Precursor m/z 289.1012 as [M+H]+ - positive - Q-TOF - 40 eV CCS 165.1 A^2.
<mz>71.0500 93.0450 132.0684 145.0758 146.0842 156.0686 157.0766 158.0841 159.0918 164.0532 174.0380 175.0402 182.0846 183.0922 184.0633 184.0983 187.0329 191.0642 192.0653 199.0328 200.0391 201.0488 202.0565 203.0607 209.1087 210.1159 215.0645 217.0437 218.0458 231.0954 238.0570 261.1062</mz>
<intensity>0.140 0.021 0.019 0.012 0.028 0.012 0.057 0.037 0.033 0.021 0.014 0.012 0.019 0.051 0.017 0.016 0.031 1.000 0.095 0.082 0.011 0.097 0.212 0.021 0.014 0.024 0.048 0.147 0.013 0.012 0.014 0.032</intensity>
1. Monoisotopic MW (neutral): 288.0932
2. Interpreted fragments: 217.0437 C11H9N2OS+, 202.0565 C11H10N2S+, 201.0488 C11H9N2S+, 191.0642 C10H11N2S+, 71.0500 C4H7O+
3. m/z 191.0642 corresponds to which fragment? C10H11N2S+
4. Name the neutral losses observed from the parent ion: C4H8O2 (C4H8O2) to 201.0488
5. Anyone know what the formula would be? C15H16N2O2S
6. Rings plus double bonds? 9
7. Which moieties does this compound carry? amide; pyridine; thiophene
8. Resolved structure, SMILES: Cc1cc(-c2ncccc2NC(=O)C2CCCO2)cs1
